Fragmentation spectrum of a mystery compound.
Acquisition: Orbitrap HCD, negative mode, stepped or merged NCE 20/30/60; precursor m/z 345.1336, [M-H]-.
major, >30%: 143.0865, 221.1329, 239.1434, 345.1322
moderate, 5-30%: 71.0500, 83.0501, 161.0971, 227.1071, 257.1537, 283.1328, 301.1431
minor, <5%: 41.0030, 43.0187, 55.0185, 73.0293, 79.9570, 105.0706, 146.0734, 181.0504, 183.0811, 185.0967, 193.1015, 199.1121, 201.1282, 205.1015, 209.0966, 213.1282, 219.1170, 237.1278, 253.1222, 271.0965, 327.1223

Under [M-H]-, neutral M equals 345.1336 + 1.0073 = 346.1409 Da.
We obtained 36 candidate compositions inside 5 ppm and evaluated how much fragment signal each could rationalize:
C13H23N4O5P +0.8 ppm, 99%
C9H20F2N6O6 -1.0 ppm, 98%
C19H22O6 -2.2 ppm, 99%
C10H24FN4O6P -2.5 ppm, 98%
Coverage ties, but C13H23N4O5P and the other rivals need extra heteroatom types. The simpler C19H22O6 is right (-2.2 ppm; RDBE 9).
Annotated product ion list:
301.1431 C18H21O4-, loss of carbon dioxide (CO2)
257.1537 C17H21O2-, loss of C2O4
239.1434 C17H19O-, loss of C2H2O5
227.1071 C15H15O2-, loss of C4H6O4
221.1329 C17H17-, loss of C2H4O6
161.0971 C11H13O-, loss of C8H8O5
143.0865 C11H11-, loss of C8H10O6
83.0501 C5H7O-, loss of C14H14O5
71.0500 C4H7O-, loss of C15H14O5
Structural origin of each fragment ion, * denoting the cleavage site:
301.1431 *C1C2C3(C=CC(O)C2(C)C(=O)O3)C2CCC3(O)CC12CC3=C
State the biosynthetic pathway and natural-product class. Terpenoids > Diterpenoids > Gibberellins
Result: Gibberellins | C19H22O6 | C=C1CC23CC1(O)CCC2C12C=CC(O)C(C)(C(=O)O1)C2C3C(=O)O
